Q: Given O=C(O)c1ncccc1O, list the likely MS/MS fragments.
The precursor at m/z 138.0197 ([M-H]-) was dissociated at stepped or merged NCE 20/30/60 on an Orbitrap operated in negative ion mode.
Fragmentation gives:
[66.034 = 250, 94.029 = 999, 138.019 = 335]
